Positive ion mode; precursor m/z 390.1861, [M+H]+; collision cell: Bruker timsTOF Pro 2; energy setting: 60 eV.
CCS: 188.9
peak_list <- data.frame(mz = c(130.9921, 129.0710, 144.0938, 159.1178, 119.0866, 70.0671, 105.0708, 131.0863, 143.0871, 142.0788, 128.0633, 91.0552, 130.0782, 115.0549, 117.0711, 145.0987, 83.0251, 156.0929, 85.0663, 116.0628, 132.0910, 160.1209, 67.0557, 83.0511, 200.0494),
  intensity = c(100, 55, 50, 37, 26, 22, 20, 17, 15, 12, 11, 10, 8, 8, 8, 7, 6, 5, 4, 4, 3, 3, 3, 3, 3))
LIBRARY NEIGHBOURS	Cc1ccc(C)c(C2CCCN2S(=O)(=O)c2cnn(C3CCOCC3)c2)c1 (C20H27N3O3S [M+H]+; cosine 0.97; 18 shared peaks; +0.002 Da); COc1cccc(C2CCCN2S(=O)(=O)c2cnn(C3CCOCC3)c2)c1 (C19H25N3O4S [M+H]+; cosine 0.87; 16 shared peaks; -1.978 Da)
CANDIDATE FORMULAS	C20H27N3O3S (+3.9 ppm), C10H29ClN9O3P (-8.0 ppm), C22H28FNO2S (-9.4 ppm); 86 CHNOPSFCl formulas within 10 ppm
FORMULA	C20H27N3O3S
PRECURSOR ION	C20H28N3O3S+
FRAGMENTS	159.1178 C12H15+; 144.0938 C11H12+; 130.9921 C3H3N2O2S+; 129.0710 C10H9+; 119.0866 C9H11+
DIAGNOSTIC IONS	91.0552 = benzyl/tropylium; 70.0671 = pyrrolinium (proline/pyrrolidine immonium)
RDBE	9
SMILES	O1CCC(n2cc(S(=O)(=O)N3CCCC3c3cccc(C)c3C)cn2)CC1
